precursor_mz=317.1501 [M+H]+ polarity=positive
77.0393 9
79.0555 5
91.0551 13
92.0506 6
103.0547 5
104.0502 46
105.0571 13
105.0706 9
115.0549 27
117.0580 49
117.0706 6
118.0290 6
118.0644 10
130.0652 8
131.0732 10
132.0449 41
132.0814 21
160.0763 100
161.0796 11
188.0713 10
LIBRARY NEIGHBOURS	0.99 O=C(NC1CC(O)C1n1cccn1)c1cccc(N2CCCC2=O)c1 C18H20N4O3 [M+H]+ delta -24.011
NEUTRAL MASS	316.1423
FORMULA	C17H20N2O4
DIAGNOSTIC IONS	77.0393 = phenyl
GROUPS	carboxylic acid; amide; lactam; benzene ring; pyrrolidine
SMILES	CC1(C(=O)O)CCN(C(=O)c2cccc(N3CCCC3=O)c2)C1
INSTRUMENT	Bruker timsTOF Pro 2
COLLISION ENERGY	60 eV
CCS	175.7
